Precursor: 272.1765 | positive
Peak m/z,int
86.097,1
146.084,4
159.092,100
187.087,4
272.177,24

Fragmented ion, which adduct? [M+H]+. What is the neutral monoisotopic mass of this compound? 271.1685. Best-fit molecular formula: C16H21N3O. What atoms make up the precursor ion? C16H22N3O+. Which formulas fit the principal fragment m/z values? 187.087 C11H11N2O+, 159.092 C10H11N2+, 146.084 C9H10N2+. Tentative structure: CN(CC(=O)N1CCCCC1)c1cccc2cc[nH]c12. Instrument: Bruker timsTOF Pro 2. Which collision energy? 20 eV. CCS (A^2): 165.4.
